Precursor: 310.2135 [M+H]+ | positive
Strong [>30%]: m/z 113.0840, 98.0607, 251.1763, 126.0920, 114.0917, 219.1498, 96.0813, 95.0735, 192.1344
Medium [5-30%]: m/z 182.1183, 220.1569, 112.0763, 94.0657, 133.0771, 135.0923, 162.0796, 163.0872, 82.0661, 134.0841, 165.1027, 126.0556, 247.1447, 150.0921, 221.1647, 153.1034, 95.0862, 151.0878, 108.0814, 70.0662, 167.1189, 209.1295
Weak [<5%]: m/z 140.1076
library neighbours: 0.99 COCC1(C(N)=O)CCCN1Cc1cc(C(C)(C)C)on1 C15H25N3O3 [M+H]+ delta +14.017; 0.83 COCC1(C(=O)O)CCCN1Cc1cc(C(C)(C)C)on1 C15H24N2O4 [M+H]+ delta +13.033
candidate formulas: C9H27N9OS (+1.0 ppm), C16H27N3O3 (+3.2 ppm), C9H24FN9O2 (+8.2 ppm), C16H30ClF2N (+8.9 ppm); 15 CHNOPSFCl formulas within 10 ppm
formula: C16H27N3O3
fragments: 251.1763 C14H23N2O2+; 219.1498 C13H19N2O+; 126.0920 C7H12NO+; 114.0917 C6H12NO+; 113.0840 C6H11NO+; 98.0607 C5H8NO+; 96.0813 C6H10N+; 95.0735 C6H9N+
groups: amide; methoxy; tertiary amine; pyrrolidine
smiles: CNC(=O)C1(COC)CCCN1Cc1cc(C(C)(C)C)on1
instrument: Bruker timsTOF Pro 2
collision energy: 40 eV
ccs: 179.3
